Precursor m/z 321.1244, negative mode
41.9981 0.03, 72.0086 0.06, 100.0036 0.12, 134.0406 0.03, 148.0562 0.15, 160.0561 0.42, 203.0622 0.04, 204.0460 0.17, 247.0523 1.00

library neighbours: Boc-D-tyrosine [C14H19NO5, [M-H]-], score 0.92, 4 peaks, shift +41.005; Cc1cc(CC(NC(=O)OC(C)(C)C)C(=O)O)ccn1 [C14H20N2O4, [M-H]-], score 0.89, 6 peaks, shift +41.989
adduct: [M-H]-
formula: C16H19FN2O4
smiles: CC(C)(C)OC(=O)NC(Cc1c[nH]c2ccc(F)cc12)C(=O)O
instrument: Orbitrap ID-X
collision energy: NCE 15/20/60 merged
